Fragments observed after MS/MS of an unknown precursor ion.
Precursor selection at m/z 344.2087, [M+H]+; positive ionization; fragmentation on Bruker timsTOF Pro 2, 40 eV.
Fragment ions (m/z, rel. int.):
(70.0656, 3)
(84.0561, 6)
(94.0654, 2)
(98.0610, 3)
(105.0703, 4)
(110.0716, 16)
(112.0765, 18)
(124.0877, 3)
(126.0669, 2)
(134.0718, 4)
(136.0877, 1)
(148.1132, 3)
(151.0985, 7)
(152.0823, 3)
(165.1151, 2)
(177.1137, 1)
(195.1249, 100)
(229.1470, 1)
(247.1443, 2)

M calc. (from [M+H]+): 344.2087 - 1.0073 = 343.2014 Da
Accurate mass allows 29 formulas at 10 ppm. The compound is C18H25N5O2 (+1.7 ppm, 9 rings plus double bonds).
Subformula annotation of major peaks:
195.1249 C9H15N4O+, loss of C9H11NO
151.0985 C7H11N4+, loss of C11H15NO2
112.0765 C6H10NO+, loss of C12H16N4O
110.0716 C5H8N3+, loss of C13H18N2O2
84.0561 C3H6N3+, loss of C15H20N2O2
Substructures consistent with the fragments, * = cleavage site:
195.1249 *C(C)N1CCOC(c2nc(C)n[nH]2)C1
112.0765 *C1CN(C(*)C)CCO1
110.0716 *CC(*)c1nc(C)n[nH]1
84.0561 *c1nc(C)n[nH]1
The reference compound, Cc1n[nH]c(C2CN(C(C)C(=O)NCCc3ccccc3)CCO2)n1, has the formula C18H25N5O2.
